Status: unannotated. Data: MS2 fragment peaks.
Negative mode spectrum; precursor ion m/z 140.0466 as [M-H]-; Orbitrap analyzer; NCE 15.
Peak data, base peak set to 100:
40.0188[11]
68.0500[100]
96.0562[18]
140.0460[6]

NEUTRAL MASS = 141.0538
PRECURSOR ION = C5H6N3O2-
FRAGMENTS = 96.0562 C4H6N3-
NEUTRAL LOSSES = CO2 (carbon dioxide) to 96.0562
FORMULA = C5H7N3O2
RDBE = 4
GROUPS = carboxylic acid
SMILES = CCn1nncc1C(=O)O
NAME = 1-ETHYL-1H-1,2,3-TRIAZOLE-5-CARBOXYLIC ACID
